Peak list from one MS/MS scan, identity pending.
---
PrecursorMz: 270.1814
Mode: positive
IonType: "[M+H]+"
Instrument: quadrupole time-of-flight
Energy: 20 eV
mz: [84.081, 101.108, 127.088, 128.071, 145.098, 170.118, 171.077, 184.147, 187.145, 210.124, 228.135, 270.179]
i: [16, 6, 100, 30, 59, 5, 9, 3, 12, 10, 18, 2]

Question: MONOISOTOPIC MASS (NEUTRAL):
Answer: 269.1739
Question: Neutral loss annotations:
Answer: C3H6 (propene) to 228.135
Question: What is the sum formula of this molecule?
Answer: C13H23N3O3
Question: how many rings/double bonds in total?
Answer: 4
Question: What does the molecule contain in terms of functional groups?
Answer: urea; carbamate; piperidine
Question: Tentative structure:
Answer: CC(C)OC(=O)N1CCC(NC(=O)NC2CC2)CC1
Question: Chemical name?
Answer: propan-2-yl 4-[(cyclopropylcarbamoyl)amino]piperidine-1-carboxylate
